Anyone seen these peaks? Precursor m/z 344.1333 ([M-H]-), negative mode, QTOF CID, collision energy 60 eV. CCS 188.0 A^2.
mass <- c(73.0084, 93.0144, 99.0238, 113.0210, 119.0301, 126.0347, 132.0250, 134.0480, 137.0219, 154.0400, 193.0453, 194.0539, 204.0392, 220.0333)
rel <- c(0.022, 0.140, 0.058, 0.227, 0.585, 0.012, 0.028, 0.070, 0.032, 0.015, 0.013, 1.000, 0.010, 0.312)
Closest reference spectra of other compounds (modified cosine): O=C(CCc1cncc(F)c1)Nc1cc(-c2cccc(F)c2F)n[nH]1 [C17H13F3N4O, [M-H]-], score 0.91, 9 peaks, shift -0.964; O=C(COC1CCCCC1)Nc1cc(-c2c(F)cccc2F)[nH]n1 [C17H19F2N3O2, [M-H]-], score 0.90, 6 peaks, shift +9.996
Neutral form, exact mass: 345.1401
Formula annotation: C17H17F2N5O
Ion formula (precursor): C17H16F2N5O-
Which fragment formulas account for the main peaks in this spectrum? 220.0333 C10H4F2N3O-; 194.0539 C9H6F2N3-; 113.0210 C6H3F2-
Structure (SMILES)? Cc1nn(C)c(C)c1CC(=O)Nc1cc(-c2c(F)cccc2F)[nH]n1
